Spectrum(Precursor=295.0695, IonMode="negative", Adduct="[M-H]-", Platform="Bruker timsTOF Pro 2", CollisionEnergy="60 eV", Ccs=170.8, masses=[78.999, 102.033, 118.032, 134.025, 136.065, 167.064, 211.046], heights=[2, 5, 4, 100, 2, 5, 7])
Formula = C14H11F3N2O2
Smiles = O=C(Nc1ccccc1OCC(F)(F)F)c1ccncc1
